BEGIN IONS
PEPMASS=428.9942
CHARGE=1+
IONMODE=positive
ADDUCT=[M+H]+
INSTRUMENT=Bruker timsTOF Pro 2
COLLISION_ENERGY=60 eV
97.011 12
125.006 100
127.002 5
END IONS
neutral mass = 427.9864
formula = C16H17BrN2O3S2
fragments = 125.006 C6H5OS+, 97.011 C5H5S+
smiles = Cc1ccsc1C(=O)N1CCN(S(=O)(=O)c2cccc(Br)c2)CC1
